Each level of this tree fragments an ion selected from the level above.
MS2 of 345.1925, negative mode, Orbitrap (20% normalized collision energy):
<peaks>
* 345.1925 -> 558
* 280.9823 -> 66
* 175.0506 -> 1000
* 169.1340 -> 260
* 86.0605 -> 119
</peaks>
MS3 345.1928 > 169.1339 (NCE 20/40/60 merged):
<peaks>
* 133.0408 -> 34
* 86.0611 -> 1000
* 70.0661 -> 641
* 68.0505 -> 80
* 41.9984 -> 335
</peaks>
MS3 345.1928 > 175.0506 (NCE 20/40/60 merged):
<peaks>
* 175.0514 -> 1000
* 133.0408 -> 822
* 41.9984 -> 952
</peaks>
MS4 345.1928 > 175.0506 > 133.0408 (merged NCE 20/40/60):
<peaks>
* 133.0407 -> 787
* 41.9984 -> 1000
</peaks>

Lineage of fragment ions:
C18H25N4O3- -(C9H8N2O2)-> C9H17N2O-
C18H25N4O3- -(C9H18N2O)-> C9H7N2O2- -(C2H2O)-> C7H5N2O-
Precursor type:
[M-H]-
Molecular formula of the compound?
C18H26N4O3
Report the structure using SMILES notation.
CC(=O)Nc1cccc(NC(=O)N2CCCN(C(=O)C(C)C)CC2)c1
